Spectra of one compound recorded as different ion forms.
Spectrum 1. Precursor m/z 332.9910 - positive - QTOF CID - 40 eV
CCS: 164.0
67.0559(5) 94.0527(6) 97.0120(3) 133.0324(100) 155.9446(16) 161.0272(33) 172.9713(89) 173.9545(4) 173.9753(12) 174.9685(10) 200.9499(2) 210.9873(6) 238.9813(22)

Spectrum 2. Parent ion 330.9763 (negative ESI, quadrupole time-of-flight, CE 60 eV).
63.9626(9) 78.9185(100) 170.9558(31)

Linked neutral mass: 331.9837 from 332.9910 as [M+H]+; 331.9836 from 330.9763 as [M-H]-
1. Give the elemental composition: C11H13BrN2O3S
2. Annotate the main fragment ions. from the [M+H]+ precursor, 238.9813 C9H8BrN2O+; 172.9713 C5H6BrN2+; 161.0272 C6H9O3S+; 155.9446 C5H3BrN+; 133.0324 C5H9O2S+
3. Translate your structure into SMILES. O=C(CC1CCS(=O)(=O)C1)Nc1ccc(Br)cn1
